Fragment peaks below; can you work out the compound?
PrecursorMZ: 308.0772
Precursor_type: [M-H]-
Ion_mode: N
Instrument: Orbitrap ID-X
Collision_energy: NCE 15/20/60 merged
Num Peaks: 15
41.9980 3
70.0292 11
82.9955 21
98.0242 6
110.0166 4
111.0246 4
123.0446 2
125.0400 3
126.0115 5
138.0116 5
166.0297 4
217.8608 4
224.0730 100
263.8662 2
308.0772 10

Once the [M-H]- adduct is accounted for, M = 308.0772 + 1.0073 = 309.0845 Da.
My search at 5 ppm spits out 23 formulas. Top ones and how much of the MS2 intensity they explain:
C12H17F2NO4S -0.5 ppm, 85%
C8H16FN7OS2 +1.0 ppm, 92%
C11H15F3N3O2P -3.0 ppm, 93%
C15H16FNO3S +3.2 ppm, 97%
Scoring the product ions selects C15H16FNO3S (mass error +3.2 ppm, RDBE 8).
How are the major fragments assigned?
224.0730 C11H11FNO3-, loss of C4H4S
111.0246 C6H4FO-, loss of C9H11NO2S
98.0242 C4H4NO2-, loss of C11H11FOS
82.9955 C4H3S-, loss of C11H12FNO3
70.0292 C3H4NO-, loss of C12H11FO2S
Proposed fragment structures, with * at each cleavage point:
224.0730 *C(C)(O)CNC(=O)c1ccc(OC)c(F)c1
111.0246 *Oc1ccc(*)cc1F
98.0242 *C(=O)NCC(*)(C)O
82.9955 *c1cccs1
We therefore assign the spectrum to C(=O)(NCC(C)(O)c1cccs1)c1ccc(OC)c(F)c1, a compound of formula C15H16FNO3S.
